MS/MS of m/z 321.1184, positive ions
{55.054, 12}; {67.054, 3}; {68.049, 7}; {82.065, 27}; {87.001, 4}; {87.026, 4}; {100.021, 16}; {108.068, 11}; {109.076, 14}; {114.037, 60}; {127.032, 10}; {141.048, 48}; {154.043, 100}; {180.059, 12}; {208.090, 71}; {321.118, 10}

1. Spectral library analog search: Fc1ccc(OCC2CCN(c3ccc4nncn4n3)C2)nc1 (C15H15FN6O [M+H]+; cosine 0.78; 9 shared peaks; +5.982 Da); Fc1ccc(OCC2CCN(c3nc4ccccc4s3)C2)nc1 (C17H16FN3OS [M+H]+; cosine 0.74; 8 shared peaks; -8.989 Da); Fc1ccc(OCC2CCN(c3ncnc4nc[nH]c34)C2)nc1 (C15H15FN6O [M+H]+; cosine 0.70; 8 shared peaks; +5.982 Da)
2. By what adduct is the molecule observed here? [M+H]+
3. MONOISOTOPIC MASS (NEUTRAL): 320.1107
4. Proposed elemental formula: C15H17FN4OS
5. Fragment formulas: 208.090 C10H14N3S+, 180.059 C8H10N3S+, 154.043 C6H8N3S+, 82.065 C5H8N+, 55.054 C4H7+
6. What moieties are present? pyridine, pyrrolidine, aryl fluoride
7. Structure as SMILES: n1cc(F)ccc1OCC1CCN(c2nc(C3CC3)ns2)C1
8. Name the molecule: 2-{[1-(3-cyclopropyl-1,2,4-thiadiazol-5-yl)pyrrolidin-3-yl]methoxy}-5-fluoropyridine
9. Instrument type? Orbitrap ID-X
10. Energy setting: NCE 45
